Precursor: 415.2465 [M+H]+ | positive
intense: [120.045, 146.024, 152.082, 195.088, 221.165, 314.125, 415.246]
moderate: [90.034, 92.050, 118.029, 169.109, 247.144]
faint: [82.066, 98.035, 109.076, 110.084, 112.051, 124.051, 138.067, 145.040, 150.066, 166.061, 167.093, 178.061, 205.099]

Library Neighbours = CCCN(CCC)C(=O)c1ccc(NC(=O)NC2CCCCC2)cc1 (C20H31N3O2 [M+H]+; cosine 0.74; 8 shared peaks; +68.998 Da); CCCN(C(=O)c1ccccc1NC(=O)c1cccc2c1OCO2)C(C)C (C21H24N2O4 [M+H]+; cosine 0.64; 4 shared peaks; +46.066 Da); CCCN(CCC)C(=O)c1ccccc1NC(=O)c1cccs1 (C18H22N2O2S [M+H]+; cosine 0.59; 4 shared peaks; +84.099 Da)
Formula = C21H30N6O3
Fragments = 314.125 C15H16N5O3+; 221.165 C13H21N2O+; 152.082 C7H10N3O+; 146.024 C8H4NO2+; 120.045 C7H6NO+
Smiles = O=C(c1ccc(NC(=O)N2CCC(c3nc(=O)[nH][nH]3)CC2)cc1)N(CCC)CCC
Instrument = Bruker timsTOF Pro 2
Collision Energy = 20/40/60 eV combined
Ccs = 195.9
